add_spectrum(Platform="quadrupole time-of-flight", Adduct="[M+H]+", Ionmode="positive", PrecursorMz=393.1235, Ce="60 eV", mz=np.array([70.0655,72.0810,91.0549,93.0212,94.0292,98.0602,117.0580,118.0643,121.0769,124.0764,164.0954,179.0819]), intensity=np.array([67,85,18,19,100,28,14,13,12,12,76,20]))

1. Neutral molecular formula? C17H20N4O5S
2. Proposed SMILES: CCc1ccc(NS(=O)(=O)c2c[nH]c(C(=O)N3CCCC3)c2)cc1[N+](=O)[O-]
3. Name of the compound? N-(4-ethyl-3-nitrophenyl)-5-(pyrrolidine-1-carbonyl)-1H-pyrrole-3-sulfonamide
